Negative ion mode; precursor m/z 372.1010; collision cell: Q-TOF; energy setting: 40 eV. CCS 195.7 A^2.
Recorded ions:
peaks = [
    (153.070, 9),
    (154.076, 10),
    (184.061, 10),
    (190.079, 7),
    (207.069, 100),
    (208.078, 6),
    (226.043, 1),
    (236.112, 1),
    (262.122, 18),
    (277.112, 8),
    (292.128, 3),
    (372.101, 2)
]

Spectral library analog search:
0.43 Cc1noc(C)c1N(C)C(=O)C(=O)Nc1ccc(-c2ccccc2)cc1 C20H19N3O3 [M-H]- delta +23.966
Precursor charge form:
[M-H]-
State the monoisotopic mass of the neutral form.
373.1081
Formula:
C20H20ClNO4
Fragment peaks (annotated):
262.122 C18H16NO-, 207.069 C14H9NO-, 184.061 C8H10NO4-
Neutral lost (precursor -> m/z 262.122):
C2H3ClO3
Write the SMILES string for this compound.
O=C(NC(C(=O)O)C1CCCOC1)c1cc(-c2ccccc2)ccc1Cl
